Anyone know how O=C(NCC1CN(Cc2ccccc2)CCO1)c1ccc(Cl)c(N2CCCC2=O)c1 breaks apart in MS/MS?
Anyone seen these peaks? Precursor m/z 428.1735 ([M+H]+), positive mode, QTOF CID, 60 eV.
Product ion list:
s above 30% of base peak: m/z 91.0543
m 5-30%: m/z 158.0608 186.0555 222.0322
w below 5%: m/z 65.0389 98.0603
Ion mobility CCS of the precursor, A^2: 193.6
